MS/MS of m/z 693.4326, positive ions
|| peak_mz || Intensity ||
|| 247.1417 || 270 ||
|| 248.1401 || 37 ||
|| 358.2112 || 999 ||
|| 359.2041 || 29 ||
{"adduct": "[2M+Na]+", "neutral_mass": "335.2209", "formula": "C18H29N3O3", "fragments": "358.2112 C18H29N3NaO3+; 248.1401 C13H18N3O2+", "smiles": "Cc1nn(CC(C)C)c(C)c1CCC(=O)N1CCCCC1C(=O)O", "name": "1-{3-[3,5-dimethyl-1-(2-methylpropyl)-1H-pyrazol-4-yl]propanoyl}piperidine-2-carboxylic acid", "instrument": "Bruker timsTOF Pro 2", "collision_energy": "20/40/60 eV combined", "ccs": "251.1"}
